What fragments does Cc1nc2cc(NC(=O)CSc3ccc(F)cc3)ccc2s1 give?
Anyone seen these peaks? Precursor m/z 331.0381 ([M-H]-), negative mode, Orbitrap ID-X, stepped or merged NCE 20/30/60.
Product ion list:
Intense [30-100%]: m/z 331.037 [C16H12FN2OS2-]	166.996	141.017 [C7H6FS-]	127.002 [C6H4FS-]	95.030 [C6H4F-]
Moderate [5-30%]: m/z 194.010	189.012 [C9H5N2OS-]	163.033 [C8H7N2S-]
Faint [0-5%]: m/z 257.054	219.989 [C10H6NOS2-]	179.994	140.009 [C7H5FS-]
